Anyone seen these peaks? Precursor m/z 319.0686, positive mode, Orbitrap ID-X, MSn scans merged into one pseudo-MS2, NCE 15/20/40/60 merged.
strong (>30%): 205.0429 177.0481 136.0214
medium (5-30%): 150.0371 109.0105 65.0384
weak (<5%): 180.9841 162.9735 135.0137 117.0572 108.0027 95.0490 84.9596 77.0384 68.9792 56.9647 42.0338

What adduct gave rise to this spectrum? [M+H]+. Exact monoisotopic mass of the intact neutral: 318.0609. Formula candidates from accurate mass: C14H14N4OS2 (+1.3 ppm), C13H16ClFN2O2S (+2.6 ppm), C19H8F2N2O (+2.7 ppm), C9H9F3N8S (-3.1 ppm), C9H15FO11 (+4.7 ppm); 43 CHNOPSFCl formulas within 5 ppm. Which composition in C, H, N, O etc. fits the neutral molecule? C14H14N4OS2. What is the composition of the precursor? C14H15N4OS2+. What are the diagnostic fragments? 77.0384 = phenyl. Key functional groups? amide; benzene ring; thiazole. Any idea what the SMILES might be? Cc1csc(NC(=O)CN(C)c2nc3ccccc3s2)n1.
